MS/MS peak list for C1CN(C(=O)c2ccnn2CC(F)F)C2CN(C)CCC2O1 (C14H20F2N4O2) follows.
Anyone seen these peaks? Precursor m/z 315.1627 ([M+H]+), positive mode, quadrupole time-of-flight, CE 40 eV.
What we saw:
mass/charge	Height	Ion
159.037	100	C6H5F2N2O+
202.079	54	C8H10F2N3O+
96.081	46	C6H10N+
139.031	26	C6H4FN2O+
203.070	12
315.164	8	C14H21F2N4O2+
156.126	6	C8H16N2O+
94.065	5	C6H8N+
182.073	4	C8H9FN3O+
272.121	4	C12H16F2N3O2+
98.097	4	C6H12N+
114.092	3	C6H12NO+
81.057	3
119.024	3	C6H3N2O+
155.118	3	C8H15N2O+
80.050	3	C5H6N+
111.092	3	C6H11N2+
70.066	2	C4H8N+
125.108	2	C7H13N2+
84.081	2	C5H10N+
Collision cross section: 171.5
